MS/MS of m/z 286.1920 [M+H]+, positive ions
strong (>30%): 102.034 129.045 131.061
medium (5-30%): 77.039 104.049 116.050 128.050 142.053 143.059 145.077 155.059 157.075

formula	C17H23N3O
diagnostic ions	77.039 = phenyl
smiles	CN(CC1CC1)CC1CN(c2ccc(C#N)cc2)CCO1
instrument	Bruker timsTOF Pro 2
collision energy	60 eV
ccs	178.8
